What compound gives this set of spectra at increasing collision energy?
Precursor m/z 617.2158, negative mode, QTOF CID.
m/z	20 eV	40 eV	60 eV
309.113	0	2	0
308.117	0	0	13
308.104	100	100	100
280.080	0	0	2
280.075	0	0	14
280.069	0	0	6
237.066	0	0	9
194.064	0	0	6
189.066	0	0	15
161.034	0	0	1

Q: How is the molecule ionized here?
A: [2M-H]-
Q: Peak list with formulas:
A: 308.104 C17H14N3O3-, 280.075 C15H10N3O3-, 189.066 C10H9N2O2-
Q: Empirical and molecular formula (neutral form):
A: C17H15N3O3
Q: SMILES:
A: CCn1c(=O)[nH]c2cc(C(=O)Nc3ccccc3)ccc2c1=O
